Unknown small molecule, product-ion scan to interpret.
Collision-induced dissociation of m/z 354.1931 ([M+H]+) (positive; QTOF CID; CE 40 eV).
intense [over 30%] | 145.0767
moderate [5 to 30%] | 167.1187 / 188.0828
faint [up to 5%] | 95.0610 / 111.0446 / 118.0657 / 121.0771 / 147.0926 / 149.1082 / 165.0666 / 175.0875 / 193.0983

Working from [M+H]+: M = 354.1931 - 1.0073 = 353.1858 Da.
Formula: C19H23N5O2, +1.8 ppm, RDBE 11 (one of 35 candidates at 10 ppm).
Fragment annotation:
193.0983 C10H13N2O2+, loss of C9H11N3
188.0828 C10H10N3O+, loss of C9H14N2O
167.1187 C9H15N2O+, loss of C10H9N3O
145.0767 C9H9N2+, loss of C10H15N3O2
121.0771 C7H9N2+, loss of C12H15N3O2
Pieces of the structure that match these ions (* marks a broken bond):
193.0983 *C(=O)C1CCCOC1c1ccnn1C
188.0828 *C(=O)NCc1nc2cc(C)ccc2[nH]1
167.1187 *C1CCCOC1c1ccnn1C
145.0767 *Cc1nc2cc(C)ccc2[nH]1
Candidate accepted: Cc1ccc2[nH]c(CNC(=O)C3CCCOC3c3ccnn3C)nc2c1, C19H23N5O2.
Stereochemistry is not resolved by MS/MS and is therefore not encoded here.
